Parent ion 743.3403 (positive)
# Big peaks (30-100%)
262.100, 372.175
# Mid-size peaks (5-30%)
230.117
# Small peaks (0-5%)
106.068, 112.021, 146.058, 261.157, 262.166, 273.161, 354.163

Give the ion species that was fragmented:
[2M+H]+
Suggest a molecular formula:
C20H25N3O2S
Precursor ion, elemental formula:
C40H51N6O4S2+
Functional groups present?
amide, benzene ring, thiazole
Exam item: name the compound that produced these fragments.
3-cyclohexaneamido-N-methyl-N-[(2-methyl-1,3-thiazol-5-yl)methyl]benzamide
Please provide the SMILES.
Cc1ncc(CN(C)C(=O)c2cccc(NC(=O)C3CCCCC3)c2)s1
MS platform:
Bruker timsTOF Pro 2
Energy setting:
40 eV
Collision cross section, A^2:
271.7
